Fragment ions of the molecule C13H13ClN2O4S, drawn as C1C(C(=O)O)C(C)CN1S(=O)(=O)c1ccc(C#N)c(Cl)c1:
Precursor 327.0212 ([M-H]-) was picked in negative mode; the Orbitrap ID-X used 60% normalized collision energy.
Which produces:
mz,intensity,formula
63.9623,38,O2S-
64.9701,91,HO2S-
115.0304,53,
135.9961,999,C7H3ClN-
151.0072,119,
151.9912,689,
179.9865,23,
199.9584,272,C7H3ClNO2S-
